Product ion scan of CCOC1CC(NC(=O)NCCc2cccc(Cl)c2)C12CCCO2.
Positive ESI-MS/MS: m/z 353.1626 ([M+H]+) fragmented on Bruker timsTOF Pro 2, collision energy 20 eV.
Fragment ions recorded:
[
> 80.0503/8 = C5H6N+
> 81.0706/5 = C6H9+
> 82.0659/9 = C5H8N+
> 108.0813/14 = C7H10N+
> 109.0654/40 = C7H9O+
> 111.0807/3 = C7H11O+
> 126.0917/81 = C7H12NO+
> 139.0313/5 = C8H8Cl+
> 152.0711/3 = C8H10NO2+
> 155.1072/37 = C9H15O2+
> 156.0580/26 = C8H11ClN+
> 172.1339/100 = C9H18NO2+
> 353.1640/10 = C18H26ClN2O3+
]
